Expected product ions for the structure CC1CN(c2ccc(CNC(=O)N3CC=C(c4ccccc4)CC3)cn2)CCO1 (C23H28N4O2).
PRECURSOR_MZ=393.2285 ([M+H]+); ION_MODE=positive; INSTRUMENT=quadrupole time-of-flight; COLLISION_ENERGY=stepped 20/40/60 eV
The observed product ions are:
**> 30 %** 393.230 [C23H29N4O2+] / 176.083 [C9H10N3O+] / 234.125 [C12H16N3O2+]
**5–30 %** 191.118 [C11H15N2O+] / 134.084 [C8H10N2+] / 190.098 [C10H12N3O+] / 120.080 / 133.040 [C7H5N2O+] / 216.114 [C12H14N3O+] / 133.077 [C8H9N2+]
**≤ 5 %** 179.118 [C10H15N2O+] / 174.067 [C9H8N3O+] / 106.066 / 162.067 [C8H8N3O+] / 119.062 [C7H7N2+]
